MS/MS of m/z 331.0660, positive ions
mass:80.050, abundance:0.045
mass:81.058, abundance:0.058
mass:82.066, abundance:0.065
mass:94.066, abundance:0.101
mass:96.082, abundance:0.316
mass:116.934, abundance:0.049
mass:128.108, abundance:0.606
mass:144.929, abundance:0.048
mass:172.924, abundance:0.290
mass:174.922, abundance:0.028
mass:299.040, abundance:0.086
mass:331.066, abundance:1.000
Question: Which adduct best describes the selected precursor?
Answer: [M+H]+
Question: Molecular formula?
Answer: C13H19BrN2O3
Question: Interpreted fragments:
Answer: 299.040 C12H16BrN2O2+, 172.924 C5H2BrO2+, 128.108 C7H14NO+, 116.934 C3H2Br+, 96.082 C6H10N+, 94.066 C6H8N+, 82.066 C5H8N+, 81.058 C5H7N+
Question: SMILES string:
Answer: O=C(c1coc(Br)c1)N(C)CC1CC(OC)CN1C
Question: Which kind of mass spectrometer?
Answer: Bruker timsTOF Pro 2
Question: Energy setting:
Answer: 20/40/60 eV combined
Question: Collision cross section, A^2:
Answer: 165.7
